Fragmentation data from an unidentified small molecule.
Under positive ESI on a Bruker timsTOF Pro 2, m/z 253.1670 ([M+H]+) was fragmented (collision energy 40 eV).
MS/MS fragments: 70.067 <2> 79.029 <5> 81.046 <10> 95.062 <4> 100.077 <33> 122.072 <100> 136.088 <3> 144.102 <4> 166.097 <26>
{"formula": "C12H20N4O2", "smiles": "CN(CC(O)CN1CCOCC1)c1cnccn1"}
